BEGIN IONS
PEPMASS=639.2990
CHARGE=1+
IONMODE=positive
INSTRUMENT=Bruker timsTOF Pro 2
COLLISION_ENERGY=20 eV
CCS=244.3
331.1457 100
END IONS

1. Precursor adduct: [2M+Na]+
2. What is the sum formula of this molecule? C16H24N2O2S
